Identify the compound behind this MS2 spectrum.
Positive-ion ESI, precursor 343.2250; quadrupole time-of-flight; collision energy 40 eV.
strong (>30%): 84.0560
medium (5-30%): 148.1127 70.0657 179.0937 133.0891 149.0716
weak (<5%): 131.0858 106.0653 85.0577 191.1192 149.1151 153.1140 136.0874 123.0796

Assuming [M+H]+, what neutral mass results? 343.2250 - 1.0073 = 342.2177 Da.
Entry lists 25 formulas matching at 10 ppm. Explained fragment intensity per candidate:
C15H27FN6O2 -0.7 ppm, 98%
C16H31N4O2P -2.2 ppm, 97%
C18H26N6O +2.7 ppm, 98%
C17H31ClN4O -2.7 ppm, 85%
C15H30N6OS -7.2 ppm, 98%
Rather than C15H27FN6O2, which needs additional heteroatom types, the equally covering C18H26N6O is selected (+2.7 ppm, RDBE 9).
Peak-by-peak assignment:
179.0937 C8H11N4O+, loss of C10H16N2
149.0716 C8H9N2O+, loss of C10H18N4
148.1127 C10H14N+, loss of C8H13N5O
133.0891 C9H11N+, loss of C9H16N5O
131.0858 C10H11+, loss of C8H16N6O
106.0653 C7H8N+, loss of C11H19N5O
84.0560 C3H6N3+, loss of C15H21N3O
70.0657 C4H8N+, loss of C14H19N5O; pyrrolinium (proline/pyrrolidine immonium)
Fragment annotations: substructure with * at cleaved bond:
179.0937 *C(=O)N1CCCC1c1nncn1C
149.0716 *Nc1cccc(CNC(*)=O)c1
148.1127 *Cc1cccc(NC(C)C)c1
133.0891 *c1cccc(NC(C)C)c1
Structure: CC(C)Nc1cccc(CNC(=O)N2CCCC2c2nncn2C)c1 (C18H26N6O).
